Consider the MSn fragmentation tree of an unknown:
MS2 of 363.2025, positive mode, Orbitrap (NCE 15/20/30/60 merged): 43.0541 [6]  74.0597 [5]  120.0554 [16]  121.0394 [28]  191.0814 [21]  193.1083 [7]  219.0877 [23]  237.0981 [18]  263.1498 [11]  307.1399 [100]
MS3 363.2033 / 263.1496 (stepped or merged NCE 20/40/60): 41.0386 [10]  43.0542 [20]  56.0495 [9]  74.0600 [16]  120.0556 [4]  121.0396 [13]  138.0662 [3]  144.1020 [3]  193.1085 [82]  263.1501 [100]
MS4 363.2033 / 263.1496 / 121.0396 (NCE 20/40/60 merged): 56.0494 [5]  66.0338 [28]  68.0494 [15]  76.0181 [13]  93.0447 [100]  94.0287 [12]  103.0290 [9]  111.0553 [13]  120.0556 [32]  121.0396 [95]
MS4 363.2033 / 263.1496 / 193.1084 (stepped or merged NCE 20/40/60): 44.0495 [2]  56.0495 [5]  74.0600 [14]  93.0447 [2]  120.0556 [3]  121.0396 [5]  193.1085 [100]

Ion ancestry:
C18H27N4O4+, minus C5H8O2 gives C13H19N4O2+, minus C7H14N2O gives C6H5N2O+
C18H27N4O4+, minus C5H8O2 gives C13H19N4O2+, minus C4H6O gives C9H13N4O+
What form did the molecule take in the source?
[M+H]+
Suggest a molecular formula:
C18H26N4O4
Write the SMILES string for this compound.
O=C(OC(C)(C)C)N1CC(NC(=O)c2cccnc2NC(=O)C(C)C)C1
